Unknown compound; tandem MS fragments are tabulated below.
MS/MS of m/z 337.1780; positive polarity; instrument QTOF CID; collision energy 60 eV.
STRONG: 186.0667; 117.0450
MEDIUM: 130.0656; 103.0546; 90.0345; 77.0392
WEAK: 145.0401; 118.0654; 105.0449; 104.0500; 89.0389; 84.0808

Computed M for [M+H]+: 337.1780 - 1.0073 = 336.1707
Taking C18H20N6O from the 39 candidates at 10 ppm (+2.6 ppm error, RDBE 12).
MS2 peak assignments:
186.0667 C10H8N3O+, loss of C8H13N3
117.0450 C7H5N2+, loss of C11H16N4O
90.0345 C6H4N+, loss of C12H17N5O
77.0392 C6H5+, loss of C12H16N6O; phenyl
The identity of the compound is C1CCN(C(=O)c2nn(-c3ccccc3)nc2C)CC1n1cccn1, formula C18H20N6O.
